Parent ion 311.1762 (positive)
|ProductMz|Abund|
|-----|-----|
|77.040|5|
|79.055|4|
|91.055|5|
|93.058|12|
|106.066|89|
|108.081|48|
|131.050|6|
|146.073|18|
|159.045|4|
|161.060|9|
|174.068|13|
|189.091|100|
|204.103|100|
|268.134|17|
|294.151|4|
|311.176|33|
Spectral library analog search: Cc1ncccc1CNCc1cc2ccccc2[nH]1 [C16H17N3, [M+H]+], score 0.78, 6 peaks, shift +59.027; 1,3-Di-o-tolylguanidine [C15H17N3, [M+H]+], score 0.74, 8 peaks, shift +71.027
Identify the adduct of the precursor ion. [M+H]+
Formulas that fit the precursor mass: C19H22N2O2 (+2.6 ppm), C9H23FN8OS (-3.3 ppm), C9H20F2N8O2 (+3.9 ppm); 25 CHNOPSFCl formulas within 10 ppm
Which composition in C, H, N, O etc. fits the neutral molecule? C19H22N2O2
Fragment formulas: 204.103 C12H14NO2+; 189.091 C12H13O2+; 174.068 C11H10O2+; 161.060 C10H9O2+; 146.073 C10H10O+; 108.081 C7H10N+; 106.066 C7H8N+; 93.058 C6H7N+
What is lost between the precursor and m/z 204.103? C7H9N
Which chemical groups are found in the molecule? methoxy, secondary amine, benzene ring, pyridine, furan
Elucidated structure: COc1ccc2oc(C(C)NCc3cccnc3C)c(C)c2c1
Instrument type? Bruker timsTOF Pro 2
Energy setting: 20/40/60 eV combined
CCS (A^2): 168.3
